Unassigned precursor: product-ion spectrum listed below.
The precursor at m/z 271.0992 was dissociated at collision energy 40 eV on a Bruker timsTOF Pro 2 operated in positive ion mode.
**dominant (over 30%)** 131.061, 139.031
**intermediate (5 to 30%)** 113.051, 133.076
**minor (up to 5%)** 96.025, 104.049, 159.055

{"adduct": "[M+H]+", "formula": "C14H11FN4O", "smiles": "c1ncc(NC(=O)Cc2c[nH]c3ncccc23)cc1F", "name": "N-(5-fluoropyridin-3-yl)-2-{1H-pyrrolo[2,3-b]pyridin-3-yl}acetamide"}
